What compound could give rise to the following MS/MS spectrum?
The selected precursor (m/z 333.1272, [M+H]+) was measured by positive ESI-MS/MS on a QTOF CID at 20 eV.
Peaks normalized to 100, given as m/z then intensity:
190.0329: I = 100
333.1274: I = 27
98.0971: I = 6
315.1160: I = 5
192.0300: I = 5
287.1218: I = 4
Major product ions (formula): 315.1160 C17H19N2O2S+; 287.1218 C16H19N2OS+; 190.0329 C10H8NOS+; 98.0971 C6H12N+
Which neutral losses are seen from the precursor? H2O (water) to 315.1160; CH2O2 (formic acid (or H2O + CO)) to 287.1218
Molecular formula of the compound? C17H20N2O3S
How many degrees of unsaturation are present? 9
Groups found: carboxylic acid, amide, benzene ring, thiazole
SMILES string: O=C(CCc1nc2ccccc2s1)NC1(C(=O)O)CCCCC1
